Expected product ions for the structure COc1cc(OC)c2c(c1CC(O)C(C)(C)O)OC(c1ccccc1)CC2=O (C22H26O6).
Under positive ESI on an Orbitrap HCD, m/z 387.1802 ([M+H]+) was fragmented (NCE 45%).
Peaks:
131.049 = 0.050 <C9H7O+> | 163.039 = 0.064 <C9H7O3+> | 181.050 = 0.031 <C9H9O4+> | 193.050 = 1.000 <C10H9O4+> | 205.050 = 0.025 <C11H9O4+> | 207.066 = 0.066 <C11H11O4+> | 247.097 = 0.053 <C14H15O4+> | 265.107 = 0.075 <C14H17O5+>
